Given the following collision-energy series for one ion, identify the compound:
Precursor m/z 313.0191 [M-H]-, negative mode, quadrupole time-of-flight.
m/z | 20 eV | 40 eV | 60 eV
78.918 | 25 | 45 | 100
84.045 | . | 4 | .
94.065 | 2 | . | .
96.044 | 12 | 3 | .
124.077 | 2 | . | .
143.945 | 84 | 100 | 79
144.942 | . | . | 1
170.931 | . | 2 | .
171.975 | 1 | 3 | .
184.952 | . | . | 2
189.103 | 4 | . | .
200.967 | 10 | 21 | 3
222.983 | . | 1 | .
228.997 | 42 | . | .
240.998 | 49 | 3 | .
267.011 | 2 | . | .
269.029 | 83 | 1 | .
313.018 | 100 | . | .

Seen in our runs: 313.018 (C12H14BrN2O3-) tops the low-energy scan, 78.918 (Br-) tops the high-energy scan.
Assigned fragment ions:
269.029 C11H14BrN2O-, 240.998 C9H10BrN2O-, 228.997 C8H10BrN2O-, 200.967 C6H6BrN2O-, 143.945 C4H3BrN-, 96.044 C5H6NO-, 78.918 Br-
What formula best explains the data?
C12H15BrN2O3
Molecular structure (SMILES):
CCn1cc(Br)cc1C(=O)N(CC(=O)O)C1CC1
